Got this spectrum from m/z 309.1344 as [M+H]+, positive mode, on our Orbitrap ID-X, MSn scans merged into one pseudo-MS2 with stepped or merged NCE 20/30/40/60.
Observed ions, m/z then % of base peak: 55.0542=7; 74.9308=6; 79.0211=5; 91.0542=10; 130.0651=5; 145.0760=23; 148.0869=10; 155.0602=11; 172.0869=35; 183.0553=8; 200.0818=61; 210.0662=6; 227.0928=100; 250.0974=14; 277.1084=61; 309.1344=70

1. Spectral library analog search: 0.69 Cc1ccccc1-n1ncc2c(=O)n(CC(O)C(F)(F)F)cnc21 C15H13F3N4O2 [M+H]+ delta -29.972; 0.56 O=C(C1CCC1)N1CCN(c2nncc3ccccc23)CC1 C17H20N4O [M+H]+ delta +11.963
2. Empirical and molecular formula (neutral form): C17H16N4O2
3. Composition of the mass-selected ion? C17H17N4O2+
4. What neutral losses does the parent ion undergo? CH4O (methanol) to 277.1084
5. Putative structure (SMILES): C(C#CCn1cnc2c(cnn2-c2ccc(C)cc2)c1=O)OC
6. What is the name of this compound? 5-(4-methoxybut-2-yn-1-yl)-1-(4-methylphenyl)-1H,4H,5H-pyrazolo[3,4-d]pyrimidin-4-one
